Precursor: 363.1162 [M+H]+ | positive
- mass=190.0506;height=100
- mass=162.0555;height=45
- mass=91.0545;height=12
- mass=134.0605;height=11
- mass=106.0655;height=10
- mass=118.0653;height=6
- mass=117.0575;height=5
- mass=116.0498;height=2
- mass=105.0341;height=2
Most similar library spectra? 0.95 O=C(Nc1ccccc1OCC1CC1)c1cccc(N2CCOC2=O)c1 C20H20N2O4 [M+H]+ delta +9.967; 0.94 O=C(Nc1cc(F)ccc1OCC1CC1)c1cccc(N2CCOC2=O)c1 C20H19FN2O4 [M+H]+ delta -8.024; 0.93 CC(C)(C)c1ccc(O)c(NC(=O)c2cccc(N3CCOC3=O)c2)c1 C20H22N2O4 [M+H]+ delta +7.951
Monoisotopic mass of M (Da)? 362.1078
Elemental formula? C18H16F2N2O4
Proposed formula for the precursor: C18H17F2N2O4+
Formula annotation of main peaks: 162.0555 C9H8NO2+; 134.0605 C8H8NO+; 91.0545 C7H7+
What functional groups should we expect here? amide, carbamate, benzene ring
Give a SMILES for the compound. O=C(Nc1ccccc1OCC(F)F)c1cccc(N2CCOC2=O)c1
Which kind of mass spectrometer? Bruker timsTOF Pro 2
Which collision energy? 40 eV
CCS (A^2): 180.5
